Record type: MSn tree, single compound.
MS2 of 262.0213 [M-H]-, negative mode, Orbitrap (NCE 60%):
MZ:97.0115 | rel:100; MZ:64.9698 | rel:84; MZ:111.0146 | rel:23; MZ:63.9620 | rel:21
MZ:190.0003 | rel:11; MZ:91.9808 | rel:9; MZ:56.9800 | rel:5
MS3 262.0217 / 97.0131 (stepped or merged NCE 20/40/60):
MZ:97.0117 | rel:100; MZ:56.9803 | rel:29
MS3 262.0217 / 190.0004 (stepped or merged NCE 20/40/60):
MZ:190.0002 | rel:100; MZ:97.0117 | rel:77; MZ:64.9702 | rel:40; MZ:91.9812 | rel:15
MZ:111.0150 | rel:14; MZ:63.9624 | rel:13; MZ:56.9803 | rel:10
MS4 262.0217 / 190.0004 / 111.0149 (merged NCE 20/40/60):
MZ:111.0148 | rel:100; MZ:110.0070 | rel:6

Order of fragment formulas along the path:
C9H12NO4S2-, minus C3H4O2 gives C6H8NO2S2-
{"formula": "C9H13NO4S2", "smiles": "Cc1ccc(S(=O)(=O)N(C)CCC(=O)O)s1"}
